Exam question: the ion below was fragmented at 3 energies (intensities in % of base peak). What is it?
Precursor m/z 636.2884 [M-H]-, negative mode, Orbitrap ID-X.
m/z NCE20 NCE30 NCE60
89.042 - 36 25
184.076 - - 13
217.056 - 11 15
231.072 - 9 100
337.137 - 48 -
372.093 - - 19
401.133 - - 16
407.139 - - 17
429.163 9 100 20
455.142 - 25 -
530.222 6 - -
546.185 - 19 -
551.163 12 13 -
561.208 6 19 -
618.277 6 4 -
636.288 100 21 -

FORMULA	C38H43N3O4S
CLASS	Phenylpyridines
SMILES	CCOc1ccc(-c2ccc(Cn3c(CC(C)(C)C(=O)O)c(SC(C)(C)C)c4cc(OCc5ccc(C)cn5)ccc43)cc2)cn1
NAME	Fiboflapon
